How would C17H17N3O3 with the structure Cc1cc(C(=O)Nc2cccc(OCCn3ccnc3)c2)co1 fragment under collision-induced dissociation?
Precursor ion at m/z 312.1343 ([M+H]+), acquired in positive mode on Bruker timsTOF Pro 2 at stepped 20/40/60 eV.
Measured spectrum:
68.038 11 = C3H4N2+ / 81.034 5 = C5H5O+ / 95.061 4 = C5H7N2+ / 96.069 4 = C5H8N2+
109.029 92 = C6H5O2+ / 294.124 10 = C17H16N3O2+ / 312.135 100 = C17H18N3O3+
CCS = 171.4
